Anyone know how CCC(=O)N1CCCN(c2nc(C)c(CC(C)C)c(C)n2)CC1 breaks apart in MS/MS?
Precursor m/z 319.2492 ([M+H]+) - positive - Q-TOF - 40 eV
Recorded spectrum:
+++ (over 30%) at m/z 206.166,220.181,263.224.
++ (5 to 30%) at m/z 114.092,192.150,319.251.
+ (up to 5%) at m/z 140.107,162.103,163.110,177.126,180.150,208.181,218.165,232.182,235.192,261.208.
